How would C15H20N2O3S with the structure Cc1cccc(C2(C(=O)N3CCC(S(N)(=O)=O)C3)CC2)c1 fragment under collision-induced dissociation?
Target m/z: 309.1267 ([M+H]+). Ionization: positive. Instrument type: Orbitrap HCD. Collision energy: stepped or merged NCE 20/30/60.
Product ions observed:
70.0650 4 (C4H8N+), 91.0539 38 (C7H7+), 115.0540 3 (C9H7+), 116.0618 13 (C9H8+), 129.0696 8 (C10H9+), 131.0857 100 (C10H11+), 159.0805 20 (C11H11O+), 309.1272 5 (C15H21N2O3S+)
